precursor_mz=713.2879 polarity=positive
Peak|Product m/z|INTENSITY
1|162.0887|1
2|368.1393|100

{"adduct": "[2M+Na]+", "formula": "C18H20FN3O3", "groups": "carboxylic acid; amide; benzene ring; piperidine; pyrazole; aryl fluoride", "smiles": "O=C(O)CCC1CCCCN1C(=O)c1ccn(-c2cccc(F)c2)n1", "instrument": "Bruker timsTOF Pro 2", "collision_energy": "40 eV", "ccs": "249.8"}
